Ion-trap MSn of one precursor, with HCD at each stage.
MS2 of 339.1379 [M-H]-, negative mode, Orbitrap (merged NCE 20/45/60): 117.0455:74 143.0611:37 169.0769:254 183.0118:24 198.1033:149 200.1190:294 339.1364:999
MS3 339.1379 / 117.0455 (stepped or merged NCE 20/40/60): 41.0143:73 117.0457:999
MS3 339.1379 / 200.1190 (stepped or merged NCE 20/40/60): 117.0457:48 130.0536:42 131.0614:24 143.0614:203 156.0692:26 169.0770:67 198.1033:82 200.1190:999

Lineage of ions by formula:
C19H20ClN4-, minus C12H15ClN2 gives C7H5N2-
C19H20ClN4-, minus C7H6ClN gives C12H14N3-
formula	C19H21ClN4
smiles	Clc1cccc(CN=C2Nc3ccccc3NC23CCNCC3)c1
name	Liproxstatin-1
